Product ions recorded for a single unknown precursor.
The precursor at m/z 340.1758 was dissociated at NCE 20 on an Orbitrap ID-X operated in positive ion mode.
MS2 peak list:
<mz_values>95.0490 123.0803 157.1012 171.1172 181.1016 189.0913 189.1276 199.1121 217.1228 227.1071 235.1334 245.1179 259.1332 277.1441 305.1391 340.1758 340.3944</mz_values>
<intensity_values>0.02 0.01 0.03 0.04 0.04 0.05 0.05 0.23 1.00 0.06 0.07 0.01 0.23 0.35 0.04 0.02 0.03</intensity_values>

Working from [M+NH4]+: M = 340.1758 - 18.0338 = 322.1420 Da.
The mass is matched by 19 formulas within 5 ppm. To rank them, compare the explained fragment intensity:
C17H22O6 +1.0 ppm, 73%
C18H18N4O2 -3.1 ppm, 69%
C9H20FN8O2P -3.5 ppm, 69%
C11H23N4O5P +4.2 ppm, 69%
C12H23ClN4O4 +3.7 ppm, 48%
Evidence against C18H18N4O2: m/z 235.1334 is matched only by C14H19O3+ from C17H22O6.
Fragment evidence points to C17H22O6; deviation +1.0 ppm, 7 rings plus double bonds.
Working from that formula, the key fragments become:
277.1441 C16H21O4+, loss of CH5NO2
259.1332 C16H19O3+, loss of CH7NO3
235.1334 C14H19O3+, loss of C3H7NO3
227.1071 C15H15O2+, loss of C2H11NO4
217.1228 C14H17O2+, loss of C3H9NO4
199.1121 C14H15O+, loss of C3H11NO5
189.0913 C12H13O2+, loss of C5H13NO4
Cleavage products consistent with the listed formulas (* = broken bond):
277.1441 *C1C2C(=C)C(O)CC2C(=C)CCC1C(*)(O)COC(C)=O
189.0913 *OC1C(*)CCC(=C)C2CC(O)C(=C)C21
Identification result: Solstitialin A 13-acetate (C17H22O6) with SMILES C=C1CCC2C(OC(=O)C2(O)COC(C)=O)C2C(=C)C(O)CC12.
Natural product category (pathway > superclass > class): Terpenoids / Sesquiterpenoids
Family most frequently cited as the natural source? Asteraceae
